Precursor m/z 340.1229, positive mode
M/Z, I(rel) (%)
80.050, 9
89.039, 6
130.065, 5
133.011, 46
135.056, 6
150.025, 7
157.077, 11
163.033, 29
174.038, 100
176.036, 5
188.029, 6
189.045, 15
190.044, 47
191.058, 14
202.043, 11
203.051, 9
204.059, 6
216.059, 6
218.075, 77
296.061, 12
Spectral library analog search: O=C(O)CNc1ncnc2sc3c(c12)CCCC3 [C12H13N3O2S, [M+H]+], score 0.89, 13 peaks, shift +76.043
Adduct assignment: [M+H]+
Monoisotopic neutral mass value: 339.1154
Candidate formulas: C17H17N5OS (+0.7 ppm), C13H23Cl2F4N (+3.7 ppm), C19H15F2N3O (-7.9 ppm); 64 CHNOPSFCl formulas within 10 ppm
Provide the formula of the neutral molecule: C17H17N5OS
Annotate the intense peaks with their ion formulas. 218.075 C11H12N3S+, 190.044 C9H8N3S+, 174.038 C10H8NS+
What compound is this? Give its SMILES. O=c1[nH]cnc2c1CCN(c1ncnc3sc4c(c13)CCCC4)C2
Instrument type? Bruker timsTOF Pro 2
Energy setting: 60 eV
CCS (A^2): 181.6
